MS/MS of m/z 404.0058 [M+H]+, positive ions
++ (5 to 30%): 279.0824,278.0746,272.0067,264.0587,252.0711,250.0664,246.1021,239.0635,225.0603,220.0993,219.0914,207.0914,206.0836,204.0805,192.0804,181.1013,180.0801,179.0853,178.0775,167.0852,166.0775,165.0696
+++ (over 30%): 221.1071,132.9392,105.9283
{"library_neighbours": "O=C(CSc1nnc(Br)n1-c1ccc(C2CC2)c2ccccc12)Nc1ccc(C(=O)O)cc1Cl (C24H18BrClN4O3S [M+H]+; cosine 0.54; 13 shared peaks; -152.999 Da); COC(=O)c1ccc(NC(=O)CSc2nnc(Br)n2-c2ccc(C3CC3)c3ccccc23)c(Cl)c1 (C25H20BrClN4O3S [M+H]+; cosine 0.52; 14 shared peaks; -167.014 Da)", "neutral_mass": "402.9990", "formula": "C17H14BrN3O2S", "fragments": "279.0824 C16H13N3S+; 278.0746 C16H12N3S+; 264.0587 C15H10N3S+; 219.0914 C15H11N2+; 167.0852 C13H11+; 166.0775 C13H10+; 165.0696 C13H9+", "class": "Triazoles", "name": "Lesinurad", "smiles": "O=C(O)CSc1nnc(Br)n1-c1ccc(C2CC2)c2ccccc12", "instrument": "Orbitrap ID-X", "collision_energy": "NCE 45%"}
